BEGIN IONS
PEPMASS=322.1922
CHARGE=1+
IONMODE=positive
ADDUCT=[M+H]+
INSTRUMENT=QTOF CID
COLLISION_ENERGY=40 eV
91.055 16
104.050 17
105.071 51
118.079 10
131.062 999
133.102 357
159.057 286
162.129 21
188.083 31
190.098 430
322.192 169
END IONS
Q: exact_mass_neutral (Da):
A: 321.1841
Q: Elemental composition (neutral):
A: C20H23N3O
Q: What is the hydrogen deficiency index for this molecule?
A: 11
Q: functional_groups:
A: amide; benzene ring; pyridine
Q: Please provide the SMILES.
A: Cc1ccc(C)c(C(C)N(C)C(=O)Cc2c[nH]c3ncccc23)c1
